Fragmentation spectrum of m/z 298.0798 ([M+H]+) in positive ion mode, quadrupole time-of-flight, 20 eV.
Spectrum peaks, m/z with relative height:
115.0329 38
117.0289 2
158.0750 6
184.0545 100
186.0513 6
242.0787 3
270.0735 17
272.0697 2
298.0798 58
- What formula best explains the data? C11H15N5OS2
- Which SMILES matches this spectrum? CCc1nnsc1C(=O)Nc1nnc(C(C)(C)C)s1
